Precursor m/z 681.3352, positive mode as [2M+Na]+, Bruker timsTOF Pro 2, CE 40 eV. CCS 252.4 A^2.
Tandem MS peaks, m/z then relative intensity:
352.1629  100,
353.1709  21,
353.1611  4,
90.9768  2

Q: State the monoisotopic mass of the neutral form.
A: 329.1739
Q: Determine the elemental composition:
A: C18H23N3O3
Q: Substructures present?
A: amide, methoxy, benzene ring, morpholine, pyrazole
Q: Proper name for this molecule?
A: 4-(4-methoxybenzoyl)-3-(1,3,5-trimethyl-1H-pyrazol-4-yl)morpholine
Q: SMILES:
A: COc1ccc(C(=O)N2CCOCC2c2c(C)nn(C)c2C)cc1
